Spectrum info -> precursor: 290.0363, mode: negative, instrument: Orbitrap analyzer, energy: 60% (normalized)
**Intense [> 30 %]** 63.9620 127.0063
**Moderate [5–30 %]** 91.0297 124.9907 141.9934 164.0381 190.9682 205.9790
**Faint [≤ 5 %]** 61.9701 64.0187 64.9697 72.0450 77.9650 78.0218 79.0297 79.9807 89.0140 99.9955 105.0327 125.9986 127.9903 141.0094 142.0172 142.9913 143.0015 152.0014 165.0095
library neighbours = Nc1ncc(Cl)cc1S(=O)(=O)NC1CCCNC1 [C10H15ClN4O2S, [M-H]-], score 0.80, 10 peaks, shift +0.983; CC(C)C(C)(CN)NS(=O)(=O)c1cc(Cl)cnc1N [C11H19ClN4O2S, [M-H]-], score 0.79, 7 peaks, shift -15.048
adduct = [M-H]-
formula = C10H14ClN3O3S
smiles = CC1(NS(=O)(=O)c2cc(Cl)cnc2N)CCOC1
